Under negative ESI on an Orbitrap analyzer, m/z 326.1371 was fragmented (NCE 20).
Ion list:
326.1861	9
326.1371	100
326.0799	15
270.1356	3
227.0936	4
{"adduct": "[M-H]-", "neutral_mass": "327.1444", "candidate_formulas": "C15H17N7O2 (0.0 ppm), C12H26FN3O2S2 (-2.1 ppm), C14H21F4NO3 (-4.2 ppm); 22 CHNOPSFCl formulas within 5 ppm", "formula": "C15H17N7O2", "fragments": "227.0936 C12H11N4O-", "groups": "amide; alcohol; benzene ring; piperidine", "smiles": "O=C(c1ccc2n[nH]nc2c1)N1CCCC(n2cc(CO)nn2)C1"}
